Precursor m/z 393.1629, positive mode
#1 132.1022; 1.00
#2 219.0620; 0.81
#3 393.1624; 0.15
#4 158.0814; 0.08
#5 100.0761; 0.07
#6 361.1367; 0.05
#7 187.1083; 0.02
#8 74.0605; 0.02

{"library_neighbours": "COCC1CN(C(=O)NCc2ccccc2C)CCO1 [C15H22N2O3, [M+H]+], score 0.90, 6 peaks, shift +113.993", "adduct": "[M+H]+", "formula": "C20H22F2N2O4", "fragments": "219.0620 C13H9F2O+, 158.0814 C7H12NO3+, 132.1022 C6H14NO2+", "name": "N-{[3-fluoro-4-(2-fluorophenoxy)phenyl]methyl}-2-(methoxymethyl)morpholine-4-carboxamide", "smiles": "COCC1CN(C(=O)NCc2ccc(Oc3ccccc3F)c(F)c2)CCO1", "instrument": "Bruker timsTOF Pro 2", "collision_energy": "20 eV", "ccs": "192.1"}
